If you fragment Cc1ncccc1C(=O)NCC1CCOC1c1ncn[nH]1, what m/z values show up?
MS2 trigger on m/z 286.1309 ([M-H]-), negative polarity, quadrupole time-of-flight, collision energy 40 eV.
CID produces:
high (> 30 %)	108.0570
mid (5–30 %)	120.0575 135.0568
low (≤ 5 %)	96.0206 138.0678 286.1311
Collision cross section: 166.7
